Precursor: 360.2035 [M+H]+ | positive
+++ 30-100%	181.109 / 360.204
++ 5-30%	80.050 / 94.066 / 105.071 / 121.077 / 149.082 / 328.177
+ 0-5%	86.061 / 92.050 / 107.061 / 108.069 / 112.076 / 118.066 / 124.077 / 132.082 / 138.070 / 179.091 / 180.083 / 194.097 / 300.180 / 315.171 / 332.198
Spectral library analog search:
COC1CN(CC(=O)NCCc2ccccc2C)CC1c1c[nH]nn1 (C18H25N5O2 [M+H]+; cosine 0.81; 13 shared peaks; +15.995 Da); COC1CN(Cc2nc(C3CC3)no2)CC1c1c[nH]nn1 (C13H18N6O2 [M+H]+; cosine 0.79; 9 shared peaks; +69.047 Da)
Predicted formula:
C18H25N5O3
Identify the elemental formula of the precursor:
C18H26N5O3+
Can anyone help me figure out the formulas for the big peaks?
328.177 C17H22N5O2+; 181.109 C8H13N4O+; 149.082 C7H9N4+; 121.077 C7H9N2+; 118.066 C8H8N+; 105.071 C8H9+; 94.066 C6H8N+; 80.050 C5H6N+
SMILES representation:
COCc1ccccc1CNC(=O)CN1CC(OC)C(c2c[nH]nn2)C1
Instrument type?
Bruker timsTOF Pro 2
Collision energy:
stepped 20/40/60 eV
Collision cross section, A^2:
190.4
